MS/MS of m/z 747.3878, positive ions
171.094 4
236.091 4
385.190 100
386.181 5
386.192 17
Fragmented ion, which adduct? [2M+Na]+. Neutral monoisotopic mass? 362.1994. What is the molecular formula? C23H26N2O2. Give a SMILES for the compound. CC1(c2ccccc2)CCC(NC(=O)C2CNC(=O)c3ccccc32)CC1. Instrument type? Bruker timsTOF Pro 2. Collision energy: 60 eV. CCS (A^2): 269.7.
